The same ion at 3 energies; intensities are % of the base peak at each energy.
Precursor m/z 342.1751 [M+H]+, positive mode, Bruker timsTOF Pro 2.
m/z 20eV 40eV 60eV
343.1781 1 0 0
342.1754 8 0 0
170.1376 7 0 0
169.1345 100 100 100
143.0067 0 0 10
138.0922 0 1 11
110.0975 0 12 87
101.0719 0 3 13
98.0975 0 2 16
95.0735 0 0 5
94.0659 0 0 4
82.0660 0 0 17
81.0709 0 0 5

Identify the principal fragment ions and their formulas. 169.1345 C9H17N2O+; 138.0922 C8H12NO+; 110.0975 C7H12N+; 101.0719 C4H9N2O+; 98.0975 C6H12N+; 82.0660 C5H8N+. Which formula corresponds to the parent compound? C17H25ClFN3O. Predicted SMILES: CNC(=O)CN1CCC(CN(C)Cc2cc(F)ccc2Cl)CC1.
